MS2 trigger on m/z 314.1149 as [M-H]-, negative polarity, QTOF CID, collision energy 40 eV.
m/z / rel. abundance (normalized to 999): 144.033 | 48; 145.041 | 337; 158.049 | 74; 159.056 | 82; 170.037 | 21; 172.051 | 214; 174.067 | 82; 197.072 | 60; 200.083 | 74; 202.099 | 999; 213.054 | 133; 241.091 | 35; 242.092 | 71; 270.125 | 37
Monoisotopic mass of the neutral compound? 315.1219. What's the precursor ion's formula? C16H16N3O4-. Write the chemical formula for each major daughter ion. 202.099 C11H12N3O-, 172.051 C9H6N3O-, 145.041 C8H5N2O-. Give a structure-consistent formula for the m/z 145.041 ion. C8H5N2O-. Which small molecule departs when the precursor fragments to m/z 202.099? C5H4O3. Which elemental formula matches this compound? C16H17N3O4. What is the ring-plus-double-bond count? 10. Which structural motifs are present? carboxylic acid; amide; benzene ring; pyrimidine. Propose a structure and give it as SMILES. CCN(Cc1nc2ccccc2c(=O)[nH]1)C(=O)C1CC1C(=O)O.
